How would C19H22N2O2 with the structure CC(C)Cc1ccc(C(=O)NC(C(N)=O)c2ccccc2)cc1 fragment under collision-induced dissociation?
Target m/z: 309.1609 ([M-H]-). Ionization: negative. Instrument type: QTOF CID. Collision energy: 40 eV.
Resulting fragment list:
mz,intensity,formula
77.039,2,C6H5-
102.034,9,C7H4N-
104.050,34,C7H6N-
105.045,3,
132.047,27,C8H6NO-
266.155,100,C18H20NO-
267.164,12,C18H21NO-
CCS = 186.3
